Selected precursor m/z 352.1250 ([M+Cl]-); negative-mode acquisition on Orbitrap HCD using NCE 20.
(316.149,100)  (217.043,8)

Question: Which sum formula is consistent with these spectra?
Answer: C17H23N3OS
Question: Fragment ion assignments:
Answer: 316.149 C17H22N3OS-, 217.043 C11H9N2OS-
Question: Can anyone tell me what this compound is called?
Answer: 2-(1-azepanyl)-2-oxoethyl 5,6-dimethyl-1H-benzimidazol-2-yl sulfide
Question: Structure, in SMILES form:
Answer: Cc1cc2nc(SCC(=O)N3CCCCCC3)[nH]c2cc1C
